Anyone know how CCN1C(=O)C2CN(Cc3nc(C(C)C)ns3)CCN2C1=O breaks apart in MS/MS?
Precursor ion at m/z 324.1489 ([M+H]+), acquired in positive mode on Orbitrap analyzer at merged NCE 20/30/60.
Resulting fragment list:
**intense (>30%)** 97.076 [C5H9N2+],196.108 [C9H14N3O2+]
**moderate (5-30%)** 56.049 [C3H6N+],68.049 [C4H6N+],125.071 [C6H9N2O+],153.066 [C7H9N2O2+],167.082 [C8H11N2O2+],324.149 [C14H22N5O2S+]
**faint (<5%)** 54.034 [C3H4N+],70.065 [C4H8N+],129.048 [C5H9N2S+],255.092 [C10H15N4O2S+]
